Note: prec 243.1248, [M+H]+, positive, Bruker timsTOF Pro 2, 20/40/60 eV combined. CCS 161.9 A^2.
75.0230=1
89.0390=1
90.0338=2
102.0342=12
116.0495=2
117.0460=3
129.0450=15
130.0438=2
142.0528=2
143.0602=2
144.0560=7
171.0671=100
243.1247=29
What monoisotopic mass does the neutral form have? 242.1168
Write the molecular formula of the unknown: C13H14N4O
Which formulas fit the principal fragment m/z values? 171.0671 C9H7N4+, 144.0560 C8H6N3+, 129.0450 C8H5N2+, 102.0342 C7H4N+
Resolved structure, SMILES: N#Cc1cccc(-c2ncnn2CC(C)(C)O)c1
